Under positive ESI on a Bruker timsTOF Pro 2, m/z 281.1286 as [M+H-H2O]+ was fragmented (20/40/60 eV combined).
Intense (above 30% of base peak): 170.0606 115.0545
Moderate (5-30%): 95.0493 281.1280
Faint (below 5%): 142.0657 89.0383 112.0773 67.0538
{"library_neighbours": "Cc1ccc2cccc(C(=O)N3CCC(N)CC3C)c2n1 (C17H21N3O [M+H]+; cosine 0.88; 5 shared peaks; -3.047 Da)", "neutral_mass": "298.1317", "candidate_formulas": "C17H18N2O3 (+0.5 ppm), C13H22F3O2P (+3.1 ppm), C12H19ClN6O (+3.4 ppm), C12H27ClN2S2 (+4.9 ppm), C11H20F2N2O5 (-7.2 ppm); 33 CHNOPSFCl formulas within 10 ppm", "formula": "C17H18N2O3", "groups": "carboxylic acid, amide, benzene ring", "smiles": "O=C(NC1CCCC1C(=O)O)c1ccc(-c2ccccc2)[nH]1"}
